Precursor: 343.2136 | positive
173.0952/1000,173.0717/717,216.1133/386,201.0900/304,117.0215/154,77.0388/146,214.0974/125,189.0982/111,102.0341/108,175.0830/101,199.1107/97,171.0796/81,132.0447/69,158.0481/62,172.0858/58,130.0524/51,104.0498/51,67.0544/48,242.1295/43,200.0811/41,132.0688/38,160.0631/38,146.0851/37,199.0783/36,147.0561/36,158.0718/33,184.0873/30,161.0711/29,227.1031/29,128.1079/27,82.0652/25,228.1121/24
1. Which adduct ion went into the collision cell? [M+H]+
2. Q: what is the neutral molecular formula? C19H26N4O2
3. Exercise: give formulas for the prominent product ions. 216.1133 C12H14N3O+; 214.0974 C12H12N3O+; 173.0717 C10H9N2O+; 158.0481 C9H6N2O+; 77.0388 C6H5+
4. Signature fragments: 77.0388 = phenyl
5. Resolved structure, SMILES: C1CN(c2nc3ccc(OC)cc3nc2C)CCN1C1CCOCC1
6. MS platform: Bruker timsTOF Pro 2
7. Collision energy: 60 eV
8. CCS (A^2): 183.9
